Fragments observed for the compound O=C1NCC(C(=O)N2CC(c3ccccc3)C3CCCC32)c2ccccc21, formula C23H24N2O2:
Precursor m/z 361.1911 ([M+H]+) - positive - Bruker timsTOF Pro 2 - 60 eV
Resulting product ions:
strong (30-100%): 89.039 [C7H5+], 91.054 [C7H7+], 116.050 [C8H6N+], 117.034 [C8H5O+], 128.063 [C10H8+], 129.070 [C10H9+], 145.029 [C9H5O2+] | medium (5-30%): 77.039 [C6H5+], 103.054 [C8H7+], 105.070 [C8H9+], 115.055 [C9H7+], 117.070 [C9H9+], 127.055 [C10H7+], 128.050 [C9H6N+], 132.045 [C8H6NO+], 134.061 [C8H8NO+], 143.086 [C11H11+], 144.045 [C9H6NO+], 146.061 [C9H8NO+], 162.056 [C9H8NO2+]
Ion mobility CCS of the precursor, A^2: 184.9
